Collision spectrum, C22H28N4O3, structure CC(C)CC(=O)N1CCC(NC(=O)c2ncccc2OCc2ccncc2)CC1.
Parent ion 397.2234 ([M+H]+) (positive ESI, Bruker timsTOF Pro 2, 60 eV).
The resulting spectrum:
(185.0721 1.000) = C11H9N2O+
(92.0505 0.588) = C6H6N+
(93.0579 0.564) = C6H7N+
(157.0770 0.490) = C10H9N2+
(213.0665 0.254) = C12H9N2O2+
(187.0879 0.247) = C11H11N2O+
(156.0691 0.245) = C10H8N2+
(184.0640 0.231) = C11H8N2O+
(130.0662 0.198)
(84.0814 0.189) = C5H10N+
(82.0656 0.063) = C5H8N+
(122.0249 0.062) = C6H4NO2+
(158.0611 0.061) = C10H8NO+
(155.0612 0.056) = C10H7N2+
(168.0693 0.046) = C11H8N2+
(94.0293 0.036) = C5H4NO+
(167.0610 0.031) = C11H7N2+
Ion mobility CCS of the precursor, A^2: 189.8
